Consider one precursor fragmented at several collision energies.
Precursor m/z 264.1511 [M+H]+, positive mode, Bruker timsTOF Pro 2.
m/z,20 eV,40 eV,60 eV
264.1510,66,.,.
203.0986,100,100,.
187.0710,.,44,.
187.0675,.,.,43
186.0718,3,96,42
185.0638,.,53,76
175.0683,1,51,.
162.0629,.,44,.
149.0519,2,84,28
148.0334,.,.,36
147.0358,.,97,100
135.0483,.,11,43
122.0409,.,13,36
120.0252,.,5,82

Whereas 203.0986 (C12H12FN2+) is the most intense fragment under gentle conditions, 147.0358 (C8H4FN2+) prevails under harsh ones.
{"fragments": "203.0986 C12H12FN2+, 187.0675 C11H8FN2+, 186.0718 C12H9FN+, 185.0638 C12H8FN+, 175.0683 C10H8FN2+, 149.0519 C8H6FN2+, 147.0358 C8H4FN2+, 135.0483 C8H6FN+", "formula": "C14H18FN3O", "smiles": "N#Cc1cc(F)ccc1N1CCC(NCCO)CC1"}
